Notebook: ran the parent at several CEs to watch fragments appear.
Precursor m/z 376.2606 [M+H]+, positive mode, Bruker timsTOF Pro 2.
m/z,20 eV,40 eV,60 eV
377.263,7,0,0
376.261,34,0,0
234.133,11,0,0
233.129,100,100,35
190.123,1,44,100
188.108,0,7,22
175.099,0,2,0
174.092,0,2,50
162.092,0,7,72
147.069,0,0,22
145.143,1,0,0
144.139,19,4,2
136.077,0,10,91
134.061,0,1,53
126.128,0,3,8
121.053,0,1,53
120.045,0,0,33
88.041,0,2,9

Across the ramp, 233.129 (C13H17N2O2+) is the base peak at the low end and 190.123 (C12H16NO+) at the high end.
Which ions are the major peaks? 233.129 C13H17N2O2+, 190.123 C12H16NO+, 188.108 C12H14NO+, 174.092 C11H12NO+, 162.092 C10H12NO+, 147.069 C9H9NO+, 144.139 C8H18NO+, 136.077 C8H10NO+
Molecular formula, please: C21H33N3O3
Which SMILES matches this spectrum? COc1ccccc1N1CCC(NC(=O)N(C)CC2CCCCC2O)CC1
